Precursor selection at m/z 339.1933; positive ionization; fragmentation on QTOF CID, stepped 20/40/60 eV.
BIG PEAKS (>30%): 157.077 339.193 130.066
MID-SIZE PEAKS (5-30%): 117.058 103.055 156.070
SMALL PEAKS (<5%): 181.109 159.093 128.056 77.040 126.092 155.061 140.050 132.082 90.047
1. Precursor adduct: [M+H]+
2. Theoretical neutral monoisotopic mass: 338.1855
3. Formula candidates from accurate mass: C18H22N6O (+1.5 ppm), C17H26F4O2 (-2.6 ppm), C23H24F2 (+4.2 ppm); 36 CHNOPSFCl formulas within 10 ppm
4. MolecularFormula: C18H22N6O
5. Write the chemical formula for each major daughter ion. 181.109 C8H13N4O+, 159.093 C10H11N2+, 157.077 C10H9N2+, 156.070 C10H8N2+
6. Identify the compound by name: 4-[(3S,4S)-4-methoxy-1-[(1-phenyl-1H-pyrazol-5-yl)methyl]pyrrolidin-3-yl]-1-methyl-1H-1,2,3-triazole
7. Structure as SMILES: COC1CN(Cc2ccnn2-c2ccccc2)CC1c1cn(C)nn1
